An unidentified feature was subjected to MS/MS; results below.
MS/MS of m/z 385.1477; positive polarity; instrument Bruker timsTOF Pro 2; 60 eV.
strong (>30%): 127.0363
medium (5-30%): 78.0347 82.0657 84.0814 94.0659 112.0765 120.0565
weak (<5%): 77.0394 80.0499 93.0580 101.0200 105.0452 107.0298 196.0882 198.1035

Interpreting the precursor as [M+H]+ gives M = 385.1477 - 1.0073, i.e. 384.1404 Da.
For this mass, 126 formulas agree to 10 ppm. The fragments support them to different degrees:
C12H20ClF3N8O +0.9 ppm, 100%
C17H19F3N4O3 -1.3 ppm, 100%
C20H18F2N4O2 +1.7 ppm, 100%
C10H16F4N10O2 +2.7 ppm, 100%
NOTE: C20H18F2N4O2 and C17H19F3N4O3 tie on coverage -> reporting C20H18F2N4O2 (+1.7 ppm, RDBE 13)
Observed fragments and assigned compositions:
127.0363 C7H5F2+, loss of C13H14N4O2
112.0765 C6H10NO+, loss of C14H9F2N3O
105.0452 C6H5N2+, loss of C14H14F2N2O2
84.0814 C5H10N+, loss of C15H9F2N3O2; tetrahydropyridinium (piperidine type)
82.0657 C5H8N+, loss of C15H11F2N3O2
Candidate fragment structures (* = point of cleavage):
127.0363 *Cc1cc(F)ccc1F
112.0765 *C(=O)N1CCC(*)CC1
84.0814 *C1CCN(*)CC1
82.0657 *C1CCN(*)CC1
Solution: 2-(2,5-difluorophenyl)-1-{4-[3-(pyridin-2-yl)-1,2,4-oxadiazol-5-yl]piperidin-1-yl}ethan-1-one (C20H18F2N4O2), SMILES c1(F)ccc(F)c(CC(=O)N2CCC(c3nc(-c4ccccn4)no3)CC2)c1.
